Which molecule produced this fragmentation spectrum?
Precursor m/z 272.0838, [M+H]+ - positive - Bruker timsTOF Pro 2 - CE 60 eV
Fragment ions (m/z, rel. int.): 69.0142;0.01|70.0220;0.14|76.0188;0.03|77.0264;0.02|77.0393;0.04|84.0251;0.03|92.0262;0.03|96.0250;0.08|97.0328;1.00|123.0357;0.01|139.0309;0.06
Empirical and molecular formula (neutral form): C14H10FN3O2. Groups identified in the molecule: methoxy; benzene ring; pyridine; aryl fluoride. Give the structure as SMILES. COc1cccc(-c2noc(-c3ccncc3F)n2)c1.
